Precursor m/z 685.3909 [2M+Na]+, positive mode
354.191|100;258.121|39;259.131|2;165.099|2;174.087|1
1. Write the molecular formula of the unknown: C17H25N5O2
2. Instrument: Bruker timsTOF Pro 2
3. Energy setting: 20/40/60 eV combined
4. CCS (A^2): 260.3
